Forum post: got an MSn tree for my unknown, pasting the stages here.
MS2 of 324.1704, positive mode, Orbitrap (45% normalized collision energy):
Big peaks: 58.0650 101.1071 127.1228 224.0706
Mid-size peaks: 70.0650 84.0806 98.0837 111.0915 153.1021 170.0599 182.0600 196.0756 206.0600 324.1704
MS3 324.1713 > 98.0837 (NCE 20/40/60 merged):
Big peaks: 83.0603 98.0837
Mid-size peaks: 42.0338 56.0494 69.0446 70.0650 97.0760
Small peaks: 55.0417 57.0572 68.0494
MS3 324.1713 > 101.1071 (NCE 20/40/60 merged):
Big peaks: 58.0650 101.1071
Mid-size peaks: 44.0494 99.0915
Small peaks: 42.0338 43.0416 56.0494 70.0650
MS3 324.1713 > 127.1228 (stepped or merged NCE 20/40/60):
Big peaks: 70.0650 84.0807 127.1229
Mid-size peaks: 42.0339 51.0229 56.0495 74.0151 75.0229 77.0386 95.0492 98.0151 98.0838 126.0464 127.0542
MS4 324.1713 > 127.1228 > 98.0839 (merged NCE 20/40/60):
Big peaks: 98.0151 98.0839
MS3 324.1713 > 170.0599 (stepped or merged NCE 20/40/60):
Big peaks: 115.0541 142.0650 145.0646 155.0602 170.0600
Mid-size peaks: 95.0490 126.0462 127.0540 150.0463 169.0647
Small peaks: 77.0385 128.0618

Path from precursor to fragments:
C19H22N3O2+ -(C14H12NO2)-> C5H10N2+
C19H22N3O2+ -(C14H9NO2)-> C5H13N2+
C19H22N3O2+ -(C12H7NO2)-> C7H15N2+ -(C2H5)-> C5H10N2+
C19H22N3O2+ -(C8H14N2O)-> C11H8NO+
adduct	[M+H]+
formula	C19H21N3O2
smiles	CN1CCN(C2CC(=O)N(c3cccc4ccccc34)C2=O)CC1
